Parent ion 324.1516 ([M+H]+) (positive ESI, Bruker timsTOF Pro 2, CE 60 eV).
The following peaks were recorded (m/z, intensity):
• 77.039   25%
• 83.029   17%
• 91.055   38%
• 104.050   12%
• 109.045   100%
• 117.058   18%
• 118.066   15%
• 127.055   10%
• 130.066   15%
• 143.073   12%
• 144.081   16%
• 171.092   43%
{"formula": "C19H18FN3O", "smiles": "c1ccc(-n2ccc(CCNC(=O)Cc3cccc(F)c3)n2)cc1"}
